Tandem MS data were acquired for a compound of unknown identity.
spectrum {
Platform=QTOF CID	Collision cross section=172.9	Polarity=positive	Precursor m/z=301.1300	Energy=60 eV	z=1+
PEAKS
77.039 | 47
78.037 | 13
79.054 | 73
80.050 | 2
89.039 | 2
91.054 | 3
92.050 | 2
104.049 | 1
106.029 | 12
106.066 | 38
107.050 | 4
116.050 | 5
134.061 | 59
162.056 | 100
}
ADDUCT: [M+H]+
NEUTRAL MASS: 300.1222
PRECURSOR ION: C15H17N4O3+
FRAGMENTS: 162.056 C9H8NO2+, 134.061 C8H8NO+, 116.050 C8H6N+, 106.066 C7H8N+, 106.029 C6H4NO+
FORMULA: C15H16N4O3
RDBE: 10
GROUPS: amide; pyridine
SMILES: O=C(NCc1nc(C2CC2)no1)c1cc2c([nH]c1=O)CCC2
